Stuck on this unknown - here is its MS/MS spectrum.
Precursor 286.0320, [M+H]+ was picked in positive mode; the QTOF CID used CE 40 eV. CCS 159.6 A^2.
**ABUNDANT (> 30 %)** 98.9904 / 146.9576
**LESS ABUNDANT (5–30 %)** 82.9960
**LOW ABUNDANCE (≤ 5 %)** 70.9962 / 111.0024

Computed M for [M+H]+: 286.0320 - 1.0073 = 285.0247
Accurate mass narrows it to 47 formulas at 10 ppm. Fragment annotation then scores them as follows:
C10H11N3O3S2 +1.9 ppm, 100%
C7H12FN3O4S2 -2.1 ppm, 100%
C8H16NO4PS2 -3.9 ppm, 100%
Result: C10H11N3O3S2 (+1.9 ppm, RDBE 7). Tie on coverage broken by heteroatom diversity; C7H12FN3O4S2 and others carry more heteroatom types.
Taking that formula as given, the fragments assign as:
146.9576 C4H3O2S2+, loss of C6H9N3O
82.9960 C4H3S+, loss of C6H9N3O3S
Substructures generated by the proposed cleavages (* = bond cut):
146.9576 *S(=O)(=O)c1cccs1
82.9960 *c1cccs1
Hit: N-[(3-cyclopropyl-1,2,4-oxadiazol-5-yl)methyl]thiophene-2-sulfonamide, C10H11N3O3S2, O=S(=O)(NCc1nc(C2CC2)no1)c1cccs1
